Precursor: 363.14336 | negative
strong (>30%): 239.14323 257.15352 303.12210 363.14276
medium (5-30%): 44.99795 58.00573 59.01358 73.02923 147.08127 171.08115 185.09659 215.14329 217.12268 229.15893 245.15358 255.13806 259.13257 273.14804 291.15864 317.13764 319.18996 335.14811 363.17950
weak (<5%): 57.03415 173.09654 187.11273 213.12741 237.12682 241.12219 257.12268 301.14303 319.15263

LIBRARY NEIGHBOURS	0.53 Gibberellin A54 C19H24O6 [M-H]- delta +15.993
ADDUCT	[M-H]-
CANDIDATE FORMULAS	C12H21FN6O6 (-0.1 ppm), C20H25FO3S (-0.6 ppm), C13H25N4O6P (-1.5 ppm), C19H24O7 (-4.3 ppm); 40 CHNOPSFCl formulas within 5 ppm
FORMULA	C19H24O7
FRAGMENTS	335.14811 C18H23O6-; 303.12210 C17H19O5-; 257.15352 C17H21O2-; 239.14323 C17H19O-; 215.14329 C15H19O-
RDBE	8
NAME	Gibberellin A79
SMILES	C=C1CC23CC1CCC2C12OC(=O)C(C)(C(O)C(O)C1O)C2C3C(=O)O
INSTRUMENT	Orbitrap ID-X
COLLISION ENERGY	NCE 20/30/60 merged
